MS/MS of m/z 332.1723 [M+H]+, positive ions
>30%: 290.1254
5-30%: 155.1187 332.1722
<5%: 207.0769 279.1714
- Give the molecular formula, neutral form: C16H21N5O3
- Ion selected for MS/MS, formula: C16H22N5O3+
- Write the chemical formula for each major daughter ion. 290.1254 C13H16N5O3+, 207.0769 C10H11N2O3+
- NEUTRAL_LOSSES: C3H6 (propene) to 290.1254
- Functional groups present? amide, pyridine, morpholine
- Suggested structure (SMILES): CC(C)Oc1cc(C(=O)N2CCOC(c3nncn3C)C2)ccn1
- Instrument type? Bruker timsTOF Pro 2
- CE: 20 eV
- CCS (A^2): 183.4
